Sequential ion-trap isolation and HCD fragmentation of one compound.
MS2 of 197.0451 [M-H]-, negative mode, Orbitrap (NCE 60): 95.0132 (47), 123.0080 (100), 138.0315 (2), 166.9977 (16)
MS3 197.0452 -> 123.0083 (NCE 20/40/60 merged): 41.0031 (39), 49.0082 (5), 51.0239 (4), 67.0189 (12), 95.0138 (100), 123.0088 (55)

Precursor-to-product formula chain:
C9H9O5- -(C3H6O2)-> C6H3O3-
FORMULA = C9H10O5
SMILES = COc1ccc(C(=O)O)c(O)c1OC
NAME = 2-Hydroxy-3,4-dimethoxybenzoic acid
